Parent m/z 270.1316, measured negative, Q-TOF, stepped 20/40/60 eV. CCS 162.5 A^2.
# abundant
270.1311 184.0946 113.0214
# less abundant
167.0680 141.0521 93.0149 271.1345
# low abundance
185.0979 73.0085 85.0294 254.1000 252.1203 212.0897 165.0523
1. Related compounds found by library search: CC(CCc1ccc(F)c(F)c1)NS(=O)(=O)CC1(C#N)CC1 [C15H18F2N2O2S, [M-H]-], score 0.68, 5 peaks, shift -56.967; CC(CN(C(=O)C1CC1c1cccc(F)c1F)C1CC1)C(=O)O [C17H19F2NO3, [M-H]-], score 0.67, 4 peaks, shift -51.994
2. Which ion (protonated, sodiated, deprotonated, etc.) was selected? [M-H]-
3. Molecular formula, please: C14H19F2NO2
4. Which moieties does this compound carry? amide; alcohol; benzene ring; aryl fluoride
5. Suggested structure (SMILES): O=C(NC(C)CCc1ccc(F)c(F)c1)C(C)(C)O
